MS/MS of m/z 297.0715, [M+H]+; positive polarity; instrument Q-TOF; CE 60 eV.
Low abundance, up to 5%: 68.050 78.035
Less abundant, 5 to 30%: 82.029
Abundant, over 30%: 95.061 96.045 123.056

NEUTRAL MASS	296.0631
FORMULA	C13H13FN2O3S
SMILES	COc1ccc(NS(=O)(=O)c2ccc(F)cc2)c(C)n1
